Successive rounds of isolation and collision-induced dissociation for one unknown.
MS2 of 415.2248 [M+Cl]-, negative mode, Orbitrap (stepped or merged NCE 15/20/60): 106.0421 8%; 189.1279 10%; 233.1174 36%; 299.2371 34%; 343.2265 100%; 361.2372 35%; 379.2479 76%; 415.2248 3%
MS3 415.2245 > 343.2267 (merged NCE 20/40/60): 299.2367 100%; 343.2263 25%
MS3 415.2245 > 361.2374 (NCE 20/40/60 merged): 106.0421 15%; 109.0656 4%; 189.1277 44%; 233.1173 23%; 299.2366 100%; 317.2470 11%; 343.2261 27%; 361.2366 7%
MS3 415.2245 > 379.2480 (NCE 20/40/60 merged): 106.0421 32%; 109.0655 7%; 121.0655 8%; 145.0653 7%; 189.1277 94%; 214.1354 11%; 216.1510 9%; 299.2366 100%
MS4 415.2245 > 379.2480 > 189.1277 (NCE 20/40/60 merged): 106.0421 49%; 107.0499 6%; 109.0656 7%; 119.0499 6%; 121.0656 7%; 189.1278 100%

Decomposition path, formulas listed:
C22H36ClO5- -(ClH5O2)-> C22H31O3-
C22H36ClO5- -(ClH3O)-> C22H33O4-
C22H36ClO5- -(ClH)-> C22H35O5- -(C9H18O4)-> C13H17O-
Formula: C22H36O5
Class: Lipids and lipid-like molecules > Fatty Acyls > Fatty acids and conjugates
Smiles: CCCCC(C)CC(O)C=CC1C(O)CC(=O)C1CCCCC=CC(=O)O
Name: Limaprost
